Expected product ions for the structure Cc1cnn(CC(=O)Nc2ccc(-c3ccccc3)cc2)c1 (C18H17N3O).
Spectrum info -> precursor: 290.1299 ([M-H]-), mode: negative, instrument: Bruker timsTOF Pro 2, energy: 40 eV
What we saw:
81.0459 11 (C4H5N2-)
121.0408 8 (C6H5N2O-)
168.0820 100 (C12H10N-)
290.1313 2 (C18H16N3O-)
CCS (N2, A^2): 179.1
